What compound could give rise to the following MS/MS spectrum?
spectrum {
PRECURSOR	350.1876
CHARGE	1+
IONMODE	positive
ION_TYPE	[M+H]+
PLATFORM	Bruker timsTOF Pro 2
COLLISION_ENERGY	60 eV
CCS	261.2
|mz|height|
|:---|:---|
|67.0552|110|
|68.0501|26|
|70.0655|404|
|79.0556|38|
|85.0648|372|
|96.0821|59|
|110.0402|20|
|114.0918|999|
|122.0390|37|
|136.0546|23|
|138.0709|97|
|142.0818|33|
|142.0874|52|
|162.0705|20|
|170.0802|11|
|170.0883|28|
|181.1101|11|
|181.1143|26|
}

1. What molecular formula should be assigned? C18H24FN3O3
2. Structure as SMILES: O=C(CN1CCCCC(O)C1=O)N1CCN(c2ccc(F)cc2)CC1
